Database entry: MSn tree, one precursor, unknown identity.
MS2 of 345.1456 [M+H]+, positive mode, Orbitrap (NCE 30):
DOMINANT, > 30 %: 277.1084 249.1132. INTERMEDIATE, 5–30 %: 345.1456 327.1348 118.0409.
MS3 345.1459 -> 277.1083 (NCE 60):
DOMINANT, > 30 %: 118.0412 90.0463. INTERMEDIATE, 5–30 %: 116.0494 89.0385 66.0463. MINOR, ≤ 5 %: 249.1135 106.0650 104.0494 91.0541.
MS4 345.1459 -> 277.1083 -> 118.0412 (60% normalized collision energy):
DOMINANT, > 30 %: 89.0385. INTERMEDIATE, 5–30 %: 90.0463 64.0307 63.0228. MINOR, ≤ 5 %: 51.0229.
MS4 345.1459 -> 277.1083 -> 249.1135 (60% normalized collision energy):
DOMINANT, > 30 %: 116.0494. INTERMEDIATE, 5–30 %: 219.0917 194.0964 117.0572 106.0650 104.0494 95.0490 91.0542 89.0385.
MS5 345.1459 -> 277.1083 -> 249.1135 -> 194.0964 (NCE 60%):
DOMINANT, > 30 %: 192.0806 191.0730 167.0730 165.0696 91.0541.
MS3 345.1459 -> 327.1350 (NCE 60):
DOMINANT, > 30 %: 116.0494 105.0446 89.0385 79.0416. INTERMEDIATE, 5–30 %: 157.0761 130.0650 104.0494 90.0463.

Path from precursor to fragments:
C19H17N6O+ -(C3H4N2)-> C16H13N4O+ -(C8H7N4)-> C8H6O+
C19H17N6O+ -(C3H4N2)-> C16H13N4O+ -(CO)-> C15H13N4+ -(CHN3)-> C14H12N+
C19H17N6O+ -(H2O)-> C19H15N6+
What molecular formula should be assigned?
C19H16N6O
Any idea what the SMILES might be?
O=C(Nc1cc(-c2ccncc2)[nH]n1)c1ccc(Cn2cccn2)cc1
